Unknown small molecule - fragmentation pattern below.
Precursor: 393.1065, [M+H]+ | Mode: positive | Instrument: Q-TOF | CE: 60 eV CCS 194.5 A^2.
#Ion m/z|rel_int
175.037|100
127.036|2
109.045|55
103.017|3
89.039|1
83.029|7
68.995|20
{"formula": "C19H15F3N2O4", "smiles": "CN(Cc1ccc(OC(F)(F)F)cc1)C(=O)c1ccc2c(c1)C(=O)N(C)C2=O"}
